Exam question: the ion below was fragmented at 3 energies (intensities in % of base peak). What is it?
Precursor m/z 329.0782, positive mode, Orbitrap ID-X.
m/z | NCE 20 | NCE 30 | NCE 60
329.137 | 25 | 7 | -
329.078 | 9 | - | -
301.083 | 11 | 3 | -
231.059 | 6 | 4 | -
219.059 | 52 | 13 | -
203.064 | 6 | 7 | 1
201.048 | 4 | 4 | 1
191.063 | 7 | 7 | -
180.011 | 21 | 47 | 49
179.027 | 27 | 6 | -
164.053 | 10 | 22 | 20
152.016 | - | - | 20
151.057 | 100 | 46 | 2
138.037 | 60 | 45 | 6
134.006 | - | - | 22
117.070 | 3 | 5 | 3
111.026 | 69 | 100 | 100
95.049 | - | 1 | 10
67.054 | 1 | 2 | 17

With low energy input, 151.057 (C9H11S+) is the prominent product ion; with high energy input, 111.026 (C6H7S+) is.
ADDUCT	[M+H]+
FORMULA	C17H16N2OS2
SMILES	O=C(c1nc2ccccc2s1)N(CCc1cccs1)C1CC1
